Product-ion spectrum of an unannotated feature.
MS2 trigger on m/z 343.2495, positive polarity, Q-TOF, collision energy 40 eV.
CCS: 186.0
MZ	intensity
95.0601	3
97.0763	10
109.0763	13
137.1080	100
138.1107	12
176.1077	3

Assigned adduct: [M+H]+. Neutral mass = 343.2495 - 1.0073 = 342.2422 Da.
15 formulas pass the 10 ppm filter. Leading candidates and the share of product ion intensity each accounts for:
C20H30N4O +0.8 ppm, 91%
C17H31FN4O2 -2.6 ppm, 91%
C18H35N2O2P -4.1 ppm, 89%
C19H35ClN2O -4.6 ppm, 89%
C13H27FN10 +5.3 ppm, 91%
Product-ion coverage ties C20H30N4O with C13H27FN10; formula assigned as C20H30N4O (+0.8 ppm, RDBE 8).
With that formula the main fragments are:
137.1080 C8H13N2+, loss of C12H18N2O
109.0763 C6H9N2+, loss of C14H22N2O
97.0763 C5H9N2+, loss of C15H22N2O
95.0601 C5H7N2+, loss of C15H24N2O
Note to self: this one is COc1cccc(N2CCC(NCc3cn(C)nc3C(C)C)CC2)c1, C20H30N4O.
